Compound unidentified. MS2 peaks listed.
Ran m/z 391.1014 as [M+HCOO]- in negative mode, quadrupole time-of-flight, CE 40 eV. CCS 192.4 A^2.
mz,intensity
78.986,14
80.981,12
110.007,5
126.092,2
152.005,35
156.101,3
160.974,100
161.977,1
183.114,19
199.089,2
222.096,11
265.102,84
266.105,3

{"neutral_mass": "346.1021", "precursor_ion": "C15H23N2O6S2-", "fragments": "265.102 C13H17N2O2S-; 183.114 C9H15N2O2-; 160.974 C5H5O2S2-; 152.005 C6H4N2OS-; 78.986 CH3O2S-", "formula": "C14H22N2O4S2", "rdbe": "5", "groups": "methoxy; urea; thiophene", "smiles": "COCC1(CNC(=O)NCc2ccc(S(C)(=O)=O)s2)CCC1"}
